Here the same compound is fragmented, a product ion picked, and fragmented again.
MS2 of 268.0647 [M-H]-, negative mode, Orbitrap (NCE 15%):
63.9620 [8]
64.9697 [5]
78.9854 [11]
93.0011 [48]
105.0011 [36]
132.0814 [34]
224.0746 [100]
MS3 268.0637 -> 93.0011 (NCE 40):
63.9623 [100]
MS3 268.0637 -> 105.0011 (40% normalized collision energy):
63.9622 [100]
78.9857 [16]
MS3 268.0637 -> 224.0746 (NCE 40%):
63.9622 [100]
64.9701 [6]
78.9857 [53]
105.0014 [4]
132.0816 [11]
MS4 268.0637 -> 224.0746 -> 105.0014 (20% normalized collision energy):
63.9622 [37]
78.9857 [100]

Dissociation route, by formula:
C12H14NO4S- -(C10H9NO2)-> C2H5O2S-
C12H14NO4S- -(C9H9NO2)-> C3H5O2S-
C12H14NO4S- -(CO2)-> C11H14NO2S- -(C8H9N)-> C3H5O2S-
What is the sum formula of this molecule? C12H15NO4S. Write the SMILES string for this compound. O=C(O)C(c1ccccc1)N1CCS(=O)(=O)CC1.
